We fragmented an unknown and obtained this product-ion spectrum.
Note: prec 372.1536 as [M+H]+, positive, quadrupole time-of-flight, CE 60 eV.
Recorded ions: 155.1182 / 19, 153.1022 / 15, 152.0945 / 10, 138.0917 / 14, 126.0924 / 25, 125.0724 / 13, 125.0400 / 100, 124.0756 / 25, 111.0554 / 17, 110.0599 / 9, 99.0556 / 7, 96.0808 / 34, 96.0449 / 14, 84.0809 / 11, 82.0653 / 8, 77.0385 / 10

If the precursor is [M+H]+, then M = 372.1536 - 1.0073 = 371.1463 Da.
With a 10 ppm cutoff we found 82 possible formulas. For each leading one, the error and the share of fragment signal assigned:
C12H18FN9O4 -0.7 ppm, 92%
C14H21F4N3O4 -1.3 ppm, 92%
C17H20F3N3O3 +1.7 ppm, 92%
C17H23F2N3O2S -4.3 ppm, 92%
Coverage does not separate C17H20F3N3O3 from C12H18FN9O4; the formula is C17H20F3N3O3 (+1.7 ppm, RDBE 8).
Proposed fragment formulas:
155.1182 C8H15N2O+, loss of C9H6F3NO2
126.0924 C7H12NO+, loss of C10H9F3N2O2
125.0400 C7H6FO+, loss of C10H15F2N3O2
124.0756 C7H10NO+, loss of C10H11F3N2O2
96.0808 C6H10N+, loss of C11H11F3N2O3
Possible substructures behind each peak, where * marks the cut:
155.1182 *N1CCCC2C(=O)N(C)CC21
126.0924 *CCC1C(=O)N(C)CC1*
125.0400 *Cc1ccc(O*)c(F)c1
124.0756 *CCC1C(=O)N(C)CC1*
In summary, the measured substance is CN1CC2C(CCCN2C(=O)NCc2ccc(OC(F)F)c(F)c2)C1=O, of composition C17H20F3N3O3.
